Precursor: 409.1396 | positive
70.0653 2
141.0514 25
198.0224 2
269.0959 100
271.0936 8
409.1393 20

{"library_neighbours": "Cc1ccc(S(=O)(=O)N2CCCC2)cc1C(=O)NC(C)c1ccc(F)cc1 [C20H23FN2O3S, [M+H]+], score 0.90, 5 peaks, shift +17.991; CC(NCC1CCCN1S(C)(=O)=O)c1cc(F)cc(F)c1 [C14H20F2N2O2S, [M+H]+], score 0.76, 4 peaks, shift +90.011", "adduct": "[M+H]+", "neutral_mass": "408.1319", "formula": "C20H22F2N2O3S", "diagnostic_ions": "70.0653 = pyrrolinium (proline/pyrrolidine immonium)", "smiles": "Cc1ccc(S(=O)(=O)N2CCCC2)cc1C(=O)NC(C)c1ccc(F)c(F)c1", "instrument": "Bruker timsTOF Pro 2", "collision_energy": "20 eV", "ccs": "193.6"}
